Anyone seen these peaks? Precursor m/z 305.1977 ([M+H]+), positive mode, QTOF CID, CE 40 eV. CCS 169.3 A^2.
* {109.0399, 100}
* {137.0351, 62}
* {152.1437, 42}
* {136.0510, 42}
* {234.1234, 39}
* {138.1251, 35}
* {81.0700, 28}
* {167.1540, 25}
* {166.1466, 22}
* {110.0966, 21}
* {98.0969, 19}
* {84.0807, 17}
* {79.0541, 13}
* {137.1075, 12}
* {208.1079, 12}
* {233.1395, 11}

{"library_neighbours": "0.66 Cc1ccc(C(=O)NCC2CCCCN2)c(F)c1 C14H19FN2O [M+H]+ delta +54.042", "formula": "C16H24N4O2", "diagnostic_ions": "84.0807 = tetrahydropyridinium (piperidine type)", "smiles": "CCC1CN2CCCCC2CN1C(=O)c1ncc(OC)cn1"}
